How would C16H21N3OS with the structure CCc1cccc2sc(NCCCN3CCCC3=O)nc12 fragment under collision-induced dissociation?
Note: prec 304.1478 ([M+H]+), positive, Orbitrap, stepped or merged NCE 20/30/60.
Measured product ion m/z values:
strong (>30%): 98.0596 [C5H8NO+] 126.0910 [C7H12NO+] 304.1479 [C16H22N3OS+]
medium (5-30%): 69.0331 [C4H5O+] 70.0647 [C4H8N+] 286.1373 [C16H20N3S+]
